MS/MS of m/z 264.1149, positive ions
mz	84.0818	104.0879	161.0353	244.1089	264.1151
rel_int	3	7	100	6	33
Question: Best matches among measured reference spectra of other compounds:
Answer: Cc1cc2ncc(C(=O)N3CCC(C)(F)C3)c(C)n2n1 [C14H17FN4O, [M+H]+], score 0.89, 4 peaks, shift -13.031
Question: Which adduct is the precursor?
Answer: [M+H]+
Question: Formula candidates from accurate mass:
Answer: C10H15F2N3O3 (-2.0 ppm), C13H14FN3O2 (+2.4 ppm), C11H19FNO3P (-3.9 ppm), C10H18ClF4N (+4.7 ppm), C8H14F5N3O (+7.3 ppm); 15 CHNOPSFCl formulas within 10 ppm
Question: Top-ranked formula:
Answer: C13H14FN3O2
Question: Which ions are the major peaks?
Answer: 244.1089 C13H14N3O2+; 161.0353 C8H5N2O2+; 104.0879 C5H11FN+; 84.0818 C5H10N+
Question: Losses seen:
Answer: FH (hydrogen fluoride) to 244.1089
Question: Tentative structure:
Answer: CC1(F)CCN(C(=O)c2cc(-c3ccoc3)n[nH]2)C1
Question: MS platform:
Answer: Bruker timsTOF Pro 2
Question: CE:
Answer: 20 eV
Question: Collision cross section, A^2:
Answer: 156.9
